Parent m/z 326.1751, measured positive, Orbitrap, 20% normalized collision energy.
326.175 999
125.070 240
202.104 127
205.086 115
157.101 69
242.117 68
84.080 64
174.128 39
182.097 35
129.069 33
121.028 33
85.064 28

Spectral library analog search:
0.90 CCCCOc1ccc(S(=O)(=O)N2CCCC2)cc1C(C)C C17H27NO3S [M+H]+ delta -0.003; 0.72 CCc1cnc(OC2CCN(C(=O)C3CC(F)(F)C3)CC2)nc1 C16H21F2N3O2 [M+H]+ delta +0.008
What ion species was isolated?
[M+H]+
Exact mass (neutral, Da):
325.1678
Formulas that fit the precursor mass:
C20H23NO3 (+0.1 ppm), C14H29Cl2N3O (-2.9 ppm), C13H20FN7O2 (+4.8 ppm); 16 CHNOPSFCl formulas within 5 ppm
Top-ranked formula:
C20H23NO3
Major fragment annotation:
242.117 C15H16NO2+; 205.086 C12H13O3+; 129.069 C10H9+
Ring/double-bond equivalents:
10
Identify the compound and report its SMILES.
Cc1cccc(C)c1NC(=O)c1ccc(OCC2CCCO2)cc1
